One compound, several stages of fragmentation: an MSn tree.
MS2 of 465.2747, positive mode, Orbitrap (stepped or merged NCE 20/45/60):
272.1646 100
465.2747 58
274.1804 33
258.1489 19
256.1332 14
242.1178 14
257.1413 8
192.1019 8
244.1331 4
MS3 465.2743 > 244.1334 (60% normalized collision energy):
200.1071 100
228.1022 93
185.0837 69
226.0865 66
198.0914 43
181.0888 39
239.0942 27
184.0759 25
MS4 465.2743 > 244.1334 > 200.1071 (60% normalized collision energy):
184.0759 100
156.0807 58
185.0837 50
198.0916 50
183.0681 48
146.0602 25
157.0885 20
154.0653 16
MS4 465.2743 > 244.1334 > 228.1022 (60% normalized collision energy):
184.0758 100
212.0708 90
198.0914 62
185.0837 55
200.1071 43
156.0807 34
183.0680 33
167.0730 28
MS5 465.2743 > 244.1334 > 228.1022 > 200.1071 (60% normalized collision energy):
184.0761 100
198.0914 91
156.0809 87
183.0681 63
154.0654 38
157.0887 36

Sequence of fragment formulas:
C28H37N2O4+ -(C13H19NO2)-> C15H18NO2+ -(C2H4O)-> C13H14NO+
C28H37N2O4+ -(C13H19NO2)-> C15H18NO2+ -(CH4)-> C14H14NO2+ -(CO)-> C13H14NO+
What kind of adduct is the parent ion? [M+H]+. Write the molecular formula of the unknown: C28H36N2O4. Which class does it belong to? Alkaloids and derivatives > Emetine alkaloids. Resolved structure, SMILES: O(C)c1cc2c(cc1OC)CCN1CC(CC)C(CC3=NCCc4cc(O)c(OC)cc43)CC21. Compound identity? Psychotrine.
